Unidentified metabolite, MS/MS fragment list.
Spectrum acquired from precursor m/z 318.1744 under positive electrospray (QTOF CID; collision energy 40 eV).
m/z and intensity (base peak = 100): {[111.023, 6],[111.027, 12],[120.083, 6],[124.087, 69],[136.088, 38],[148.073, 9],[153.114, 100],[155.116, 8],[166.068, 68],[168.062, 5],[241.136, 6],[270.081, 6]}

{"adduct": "[M+H]+", "formula": "C16H23N5S", "groups": "secondary amine, thiazole", "smiles": "c12nnc(CNC3CCCc4nc(CC)sc43)n1CCCC2"}
